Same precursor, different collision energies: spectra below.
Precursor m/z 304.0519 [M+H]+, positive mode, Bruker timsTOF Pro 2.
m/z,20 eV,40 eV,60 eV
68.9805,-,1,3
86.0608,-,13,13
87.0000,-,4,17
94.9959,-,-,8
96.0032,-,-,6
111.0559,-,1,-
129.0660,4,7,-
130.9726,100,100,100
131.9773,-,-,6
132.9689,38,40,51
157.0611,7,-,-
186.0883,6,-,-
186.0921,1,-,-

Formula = C11H14ClN3O3S
Smiles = NC(=O)C1CN(C(=O)NCc2ccc(Cl)s2)CCO1
